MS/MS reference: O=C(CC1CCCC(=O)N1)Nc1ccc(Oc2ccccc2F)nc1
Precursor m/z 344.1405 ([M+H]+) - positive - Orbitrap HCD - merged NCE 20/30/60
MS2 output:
344.1404 0.63 C18H19FN3O3+
247.0879 0.52 C13H12FN2O2+
205.0773 1.00 C11H10FN2O+
140.0706 0.09 C7H10NO2+
111.0551 0.15 C5H7N2O+
98.0599 0.98 C5H8NO+
70.0650 0.22 C4H8N+
55.0178 0.42 C3H3O+
